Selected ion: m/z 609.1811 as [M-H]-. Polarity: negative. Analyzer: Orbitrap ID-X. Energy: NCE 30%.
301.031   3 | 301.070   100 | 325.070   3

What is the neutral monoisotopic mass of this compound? 610.1898
Which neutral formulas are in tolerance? C22H36Cl2F4N6O3S (+0.2 ppm), C19H37Cl2F5N6O4S (-1.7 ppm), C28H34O15 (-2.3 ppm), C19H36FN4O15P (-2.5 ppm); 448 CHNOPSFCl formulas within 5 ppm
Formula: C28H34O15
Annotate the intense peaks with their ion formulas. 325.070 C18H13O6-; 301.070 C16H13O6-
Class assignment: Phenylpropanoids and polyketides > Flavonoids > Flavonoid glycosides
Which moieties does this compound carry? ketone, phenol, alcohol, methoxy, glycoside, benzene ring
Elucidated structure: COc1ccc(C2CC(=O)c3c(O)cc(OC4OC(COC5OC(C)C(O)C(O)C5O)C(O)C(O)C4O)cc3O2)cc1O
Exam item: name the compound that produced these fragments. hesperidin
Organisms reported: Citrus reticulata, Citrus deliciosa, Citrus unshiu, among others
